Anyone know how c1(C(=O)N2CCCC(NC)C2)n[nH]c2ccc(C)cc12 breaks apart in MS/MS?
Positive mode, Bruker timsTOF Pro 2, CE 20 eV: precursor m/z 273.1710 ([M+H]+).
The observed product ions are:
+ (0-5%)	190.098
++ (5-30%)	188.083
+++ (30-100%)	84.081; 159.056; 242.129; 273.172
CCS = 168.1
